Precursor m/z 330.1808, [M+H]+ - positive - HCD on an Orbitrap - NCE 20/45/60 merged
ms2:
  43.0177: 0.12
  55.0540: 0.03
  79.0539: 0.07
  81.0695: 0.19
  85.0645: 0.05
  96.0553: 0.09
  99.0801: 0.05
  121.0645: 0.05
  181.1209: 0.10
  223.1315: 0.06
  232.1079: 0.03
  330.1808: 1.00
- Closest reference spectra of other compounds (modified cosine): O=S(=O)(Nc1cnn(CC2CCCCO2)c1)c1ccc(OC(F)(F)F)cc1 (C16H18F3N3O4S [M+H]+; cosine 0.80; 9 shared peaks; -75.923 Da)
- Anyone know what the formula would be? C18H23N3O3
- Propose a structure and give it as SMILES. Cc1ccccc1OCC(=O)Nc1cnn(CC2CCCCO2)c1
